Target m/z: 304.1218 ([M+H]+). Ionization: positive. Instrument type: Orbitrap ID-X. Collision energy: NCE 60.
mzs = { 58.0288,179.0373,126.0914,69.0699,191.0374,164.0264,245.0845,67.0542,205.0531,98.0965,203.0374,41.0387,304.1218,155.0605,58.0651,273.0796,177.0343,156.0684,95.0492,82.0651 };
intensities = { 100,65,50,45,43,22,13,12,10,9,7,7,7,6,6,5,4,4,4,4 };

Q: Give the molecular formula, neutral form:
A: C16H18ClN3O
Q: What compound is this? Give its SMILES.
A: CNC(=O)C1CCN(c2ccnc3c(Cl)cccc23)CC1
